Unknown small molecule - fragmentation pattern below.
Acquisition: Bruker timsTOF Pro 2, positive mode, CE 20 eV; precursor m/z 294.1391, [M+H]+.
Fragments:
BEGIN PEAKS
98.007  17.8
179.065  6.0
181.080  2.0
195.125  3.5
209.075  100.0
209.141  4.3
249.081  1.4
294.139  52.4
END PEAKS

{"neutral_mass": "293.1310", "precursor_ion": "C13H20N5OS+", "fragments": "209.141 C10H17N4O+, 179.065 C9H11N2S+, 98.007 C4H4NS+", "formula": "C13H19N5OS", "rdbe": "7", "groups": "tertiary amine, aniline nitrogen, piperidine, thiazole", "smiles": "CN(C)c1noc(C2CCN(Cc3cncs3)CC2)n1", "name": "N,N-dimethyl-5-{1-[(1,3-thiazol-5-yl)methyl]piperidin-4-yl}-1,2,4-oxadiazol-3-amine"}
